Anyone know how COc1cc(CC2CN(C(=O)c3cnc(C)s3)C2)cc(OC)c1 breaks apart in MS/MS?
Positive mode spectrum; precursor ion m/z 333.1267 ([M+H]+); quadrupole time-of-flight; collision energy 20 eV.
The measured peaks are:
# Low [below 5%]
100.0219	128.0172	189.0918
# Mid [5-30%]
98.0062	177.0915	191.1071
# High [above 30% of base peak]
126.0013	333.1273
